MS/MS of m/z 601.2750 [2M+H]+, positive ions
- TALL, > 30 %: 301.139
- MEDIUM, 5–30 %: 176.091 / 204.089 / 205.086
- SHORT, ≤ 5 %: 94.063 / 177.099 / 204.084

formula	C14H16N6O2
smiles	Cc1nc2nc(N)nn2c(C)c1CC(=O)NCc1ccco1
instrument	Bruker timsTOF Pro 2
collision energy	60 eV
ccs	261.5
